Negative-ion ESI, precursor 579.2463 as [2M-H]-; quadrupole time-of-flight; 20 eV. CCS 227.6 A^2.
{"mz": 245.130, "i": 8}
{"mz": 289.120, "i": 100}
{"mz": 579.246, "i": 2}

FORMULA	C15H18N2O4
FRAGMENTS	289.120 C15H17N2O4-, 245.130 C14H17N2O2-
SMILES	O=C(O)C1(C(=O)N2CCN(c3cccc(O)c3)CC2)CC1
